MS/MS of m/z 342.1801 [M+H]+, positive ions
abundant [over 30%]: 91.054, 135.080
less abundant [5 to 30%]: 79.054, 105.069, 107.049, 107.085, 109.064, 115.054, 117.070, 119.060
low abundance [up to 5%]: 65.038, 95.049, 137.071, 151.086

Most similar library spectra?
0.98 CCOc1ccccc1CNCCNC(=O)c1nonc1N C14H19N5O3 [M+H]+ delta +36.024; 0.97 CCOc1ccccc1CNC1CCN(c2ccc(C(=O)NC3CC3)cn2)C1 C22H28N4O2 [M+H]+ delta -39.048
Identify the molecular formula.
C19H23N3O3
Lost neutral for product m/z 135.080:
C10H13N3O2
Please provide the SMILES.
c1(OC)cc(N2CCN(Cc3ccccc3OCC)CC2=O)ccn1
Which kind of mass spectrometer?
Orbitrap ID-X
Collision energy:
NCE 60
